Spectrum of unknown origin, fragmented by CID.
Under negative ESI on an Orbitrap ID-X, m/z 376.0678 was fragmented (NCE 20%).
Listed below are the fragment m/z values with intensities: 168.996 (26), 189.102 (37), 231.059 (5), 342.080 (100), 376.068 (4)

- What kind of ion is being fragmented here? [M-H]-
- Assigned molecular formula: C18H17ClFN3OS
- Write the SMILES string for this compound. Cc1ccc(C2CC2C(=O)NNC(=S)Nc2ccc(F)c(Cl)c2)cc1
- Which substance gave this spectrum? N-(3-chloro-4-fluorophenyl)-2-{[2-(4-methylphenyl)cyclopropyl]carbonyl}hydrazinecarbothioamide
